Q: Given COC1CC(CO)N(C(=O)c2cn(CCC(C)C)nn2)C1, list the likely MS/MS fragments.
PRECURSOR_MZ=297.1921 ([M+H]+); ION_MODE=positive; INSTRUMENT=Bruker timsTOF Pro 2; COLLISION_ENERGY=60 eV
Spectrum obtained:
m/e       intensity ion
=============================
82.0652   1.00      C5H8N+
80.0498   0.59      C5H6N+
68.0496   0.15      C4H6N+
67.0416   0.13      C4H5N+
94.0654   0.12      C6H8N+
68.9973   0.11      C3HO2+
70.0286   0.09      C3H4NO+
82.0289   0.08      C4H4NO+
Collision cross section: 174.7
